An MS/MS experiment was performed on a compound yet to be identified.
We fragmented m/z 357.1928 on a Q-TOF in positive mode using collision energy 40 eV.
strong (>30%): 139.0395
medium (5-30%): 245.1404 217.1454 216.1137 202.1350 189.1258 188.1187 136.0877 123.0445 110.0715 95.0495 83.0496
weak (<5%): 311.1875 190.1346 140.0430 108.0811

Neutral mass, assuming [M+H]+: 357.1928 - 1.0073 = 356.1855 Da.
A 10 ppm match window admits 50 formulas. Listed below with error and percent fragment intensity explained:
C12H24N10OS 0.0 ppm, 98%
C19H24N4O3 +1.9 ppm, 98%
C13H25N8O2P +4.8 ppm, 100%
C12H21FN10O2 +6.2 ppm, 100%
Both C19H24N4O3 and C13H25N8O2P account for the product ions equally. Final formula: C19H24N4O3 (+1.9 ppm, RDBE 10).
Fragment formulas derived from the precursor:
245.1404 C13H17N4O+, loss of C6H8O2
217.1454 C12H17N4+, loss of C7H8O3
216.1137 C12H14N3O+, loss of C7H11NO2
202.1350 C12H16N3+, loss of C7H9NO3
188.1187 C11H14N3+, loss of C8H11NO3
139.0395 C7H7O3+, loss of C12H18N4
83.0496 C5H7O+, loss of C14H18N4O2
Fragment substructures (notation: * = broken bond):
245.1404 *C(=O)N1CC(c2nc(C3CC3)n[nH]2)C(C2CC2)C1
217.1454 *N1CC(c2nc(C3CC3)n[nH]2)C(C2CC2)C1
202.1350 *CC(c1nc(C2CC2)n[nH]1)C(C*)C1CC1
139.0395 *C(=O)c1oc(CO)cc1C
What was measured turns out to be Cc1cc(CO)oc1C(=O)N1CC(c2nc(C3CC3)n[nH]2)C(C2CC2)C1, i.e. C19H24N4O3.
